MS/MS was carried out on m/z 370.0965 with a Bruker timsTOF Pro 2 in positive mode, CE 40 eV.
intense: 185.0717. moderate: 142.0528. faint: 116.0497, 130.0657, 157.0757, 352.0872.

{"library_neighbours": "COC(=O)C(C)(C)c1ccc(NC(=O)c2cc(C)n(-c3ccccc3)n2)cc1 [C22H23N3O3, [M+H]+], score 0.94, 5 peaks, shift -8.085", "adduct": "[M+H]+", "neutral_mass": "369.0880", "formula": "C19H16ClN3O3", "fragments": "185.0717 C11H9N2O+; 142.0528 C9H6N2+", "smiles": "COC(=O)c1ccc(NC(=O)c2cc(C)n(-c3ccccc3)n2)cc1Cl"}
